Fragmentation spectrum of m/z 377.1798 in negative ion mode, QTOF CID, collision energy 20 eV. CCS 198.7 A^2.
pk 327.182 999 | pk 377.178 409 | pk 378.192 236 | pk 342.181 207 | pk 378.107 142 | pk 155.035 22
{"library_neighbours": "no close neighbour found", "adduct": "[M-H]-", "candidate_formulas": "C19H24F2N4O2 (+0.9 ppm), C22H31FS2 (+5.2 ppm), C13H27ClN8O3 (-6.3 ppm); 71 CHNOPSFCl formulas within 10 ppm", "formula": "C19H24F2N4O2", "smiles": "CC(NC(=O)CNC(=O)C1CCCCC1)c1nc2ccccc2n1C(F)F"}
